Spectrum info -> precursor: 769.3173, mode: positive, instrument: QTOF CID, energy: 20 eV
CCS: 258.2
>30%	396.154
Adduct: [2M+Na]+
Formula: C19H23N3O5
Fragments: 396.154 C19H23N3NaO5+
